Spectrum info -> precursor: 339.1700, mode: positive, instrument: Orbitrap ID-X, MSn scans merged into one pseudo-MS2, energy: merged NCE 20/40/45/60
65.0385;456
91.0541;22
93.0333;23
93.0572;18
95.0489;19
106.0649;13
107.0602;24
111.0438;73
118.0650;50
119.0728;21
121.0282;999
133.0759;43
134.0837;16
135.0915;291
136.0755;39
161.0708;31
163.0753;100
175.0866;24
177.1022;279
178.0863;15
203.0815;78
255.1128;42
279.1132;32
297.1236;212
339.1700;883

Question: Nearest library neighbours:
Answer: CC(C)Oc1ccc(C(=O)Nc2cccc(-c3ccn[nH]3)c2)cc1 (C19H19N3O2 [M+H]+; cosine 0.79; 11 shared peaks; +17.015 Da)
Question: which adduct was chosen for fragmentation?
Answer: [M+H]+
Question: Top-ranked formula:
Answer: C20H22N2O3
Question: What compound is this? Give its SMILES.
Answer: CC(=O)N1CCc2ccc(NC(=O)c3ccc(OC(C)C)cc3)cc21
